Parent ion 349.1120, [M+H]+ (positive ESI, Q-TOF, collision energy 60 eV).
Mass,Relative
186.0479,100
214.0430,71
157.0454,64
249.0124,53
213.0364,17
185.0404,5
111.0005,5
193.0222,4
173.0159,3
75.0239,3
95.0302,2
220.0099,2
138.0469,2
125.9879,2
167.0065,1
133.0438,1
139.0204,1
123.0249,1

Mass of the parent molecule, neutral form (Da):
348.1041
Formulas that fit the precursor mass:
C18H18ClFN2O2 (+1.8 ppm), C8H19ClF2N8OS (-3.4 ppm), C11H15ClF2N8O (+6.3 ppm); 99 CHNOPSFCl formulas within 10 ppm
What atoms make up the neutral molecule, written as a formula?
C18H18ClFN2O2
2D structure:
NCC1CCN(C(=O)c2cc(Cl)ccc2Oc2ccc(F)cc2)C1
